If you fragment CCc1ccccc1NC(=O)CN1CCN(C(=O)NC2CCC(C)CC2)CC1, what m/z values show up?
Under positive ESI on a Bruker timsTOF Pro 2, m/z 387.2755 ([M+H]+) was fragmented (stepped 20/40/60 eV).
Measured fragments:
short (<5%): 84.069 [C4H8N2+], 125.071 [C6H9N2O+]
medium (5-30%): 70.066 [C4H8N+]
tall (>30%): 99.092 [C5H11N2+], 248.176 [C14H22N3O+]
